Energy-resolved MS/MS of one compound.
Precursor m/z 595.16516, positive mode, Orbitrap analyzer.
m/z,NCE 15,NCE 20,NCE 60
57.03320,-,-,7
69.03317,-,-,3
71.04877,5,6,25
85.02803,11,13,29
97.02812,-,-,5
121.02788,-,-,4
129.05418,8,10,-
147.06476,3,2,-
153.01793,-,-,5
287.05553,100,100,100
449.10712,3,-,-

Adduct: [M+H]+
Fragments: 287.05553 C15H11O6+; 85.02803 C4H5O2+; 71.04877 C4H7O+
Formula: C27H30O15
Class: Flavonoids / Flavonoid glycosides
Np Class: Shikimates and Phenylpropanoids / Flavonoids
Smiles: C1(O)C(OCC2OC(Oc3c(-c4ccc(O)cc4)oc4cc(O)cc(O)c4c3=O)C(O)C(O)C2O)OC(C)C(O)C1O
Name: Nicotiflorin
